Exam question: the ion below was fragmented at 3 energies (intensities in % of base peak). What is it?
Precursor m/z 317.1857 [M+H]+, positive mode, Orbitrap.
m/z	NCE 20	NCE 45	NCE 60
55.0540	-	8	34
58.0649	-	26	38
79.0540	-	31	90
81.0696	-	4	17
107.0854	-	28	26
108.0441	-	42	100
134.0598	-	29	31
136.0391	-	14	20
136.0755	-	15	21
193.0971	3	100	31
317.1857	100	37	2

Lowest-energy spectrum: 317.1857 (C18H25N2O3+) on top. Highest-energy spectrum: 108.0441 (C6H6NO+) on top.
Q: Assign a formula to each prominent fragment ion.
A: 193.0971 C10H13N2O2+, 136.0755 C8H10NO+, 136.0391 C7H6NO2+, 134.0598 C8H8NO+, 108.0441 C6H6NO+, 107.0854 C8H11+, 81.0696 C6H9+, 79.0540 C6H7+
Q: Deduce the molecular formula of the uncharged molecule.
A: C18H24N2O3
Q: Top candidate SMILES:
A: CN1CCOc2ccc(NC(=O)CCC3CCCC3)cc2C1=O
